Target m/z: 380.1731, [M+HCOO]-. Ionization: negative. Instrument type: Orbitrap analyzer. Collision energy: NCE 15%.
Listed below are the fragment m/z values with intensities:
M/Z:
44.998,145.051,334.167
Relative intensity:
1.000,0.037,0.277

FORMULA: C19H21N5O
SMILES: CCC(C(=O)NCCn1ccc(-c2cnccn2)n1)c1ccccc1
